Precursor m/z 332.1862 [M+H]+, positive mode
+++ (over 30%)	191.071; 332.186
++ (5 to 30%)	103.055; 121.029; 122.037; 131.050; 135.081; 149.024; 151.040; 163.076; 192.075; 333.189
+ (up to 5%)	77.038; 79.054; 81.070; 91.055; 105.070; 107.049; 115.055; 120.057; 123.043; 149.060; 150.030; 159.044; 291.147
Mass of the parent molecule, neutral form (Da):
331.1784
Which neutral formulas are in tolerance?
C14H28F3NO2S (-1.1 ppm), C19H25NO4 (+1.7 ppm), C16H26FNO5 (-1.7 ppm); 27 CHNOPSFCl formulas within 10 ppm
Top-ranked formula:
C19H25NO4
Formula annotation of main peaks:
191.071 C11H11O3+; 151.040 C8H7O3+; 122.037 C7H6O2+; 121.029 C7H5O2+; 103.055 C8H7+
Diagnostic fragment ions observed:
77.038 = phenyl
SMILES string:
C=CCOc1ccc(C(=O)N2CCOC(C3CCC3)C2)cc1OC
Compound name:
2-cyclobutyl-4-[3-methoxy-4-(prop-2-en-1-yloxy)benzoyl]morpholine
Instrument:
Bruker timsTOF Pro 2
CE:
20/40/60 eV combined
Collision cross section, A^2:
186.0
